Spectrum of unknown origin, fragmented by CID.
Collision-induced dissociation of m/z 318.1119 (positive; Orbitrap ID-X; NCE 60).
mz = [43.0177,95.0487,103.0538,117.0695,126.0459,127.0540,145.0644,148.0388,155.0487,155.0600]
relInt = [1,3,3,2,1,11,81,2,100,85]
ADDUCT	[M+H]+
NEUTRAL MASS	317.1052
FRAGMENTS	155.0487 C11H7O+; 127.0540 C10H7+; 103.0538 C8H7+
FORMULA	C20H15NO3
GROUPS	lactam; ketone; alcohol; benzene ring
SMILES	O=C(CC1(O)C(=O)Nc2ccccc21)c1ccc2ccccc2c1
